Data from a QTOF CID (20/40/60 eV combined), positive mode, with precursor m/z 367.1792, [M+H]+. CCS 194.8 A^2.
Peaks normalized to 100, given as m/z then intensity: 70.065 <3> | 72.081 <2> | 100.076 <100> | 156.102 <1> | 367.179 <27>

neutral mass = 366.1710
fragments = 100.076 C5H10NO+, 70.065 C4H8N+
diagnostic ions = 100.076 = methylene-morpholinium
formula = C19H27ClN2O3
groups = amide; tertiary amine; benzene ring; morpholine; aryl chloride
smiles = CC(CN1CCOCC1)C(=O)Nc1cc(Cl)ccc1OC1CCCC1
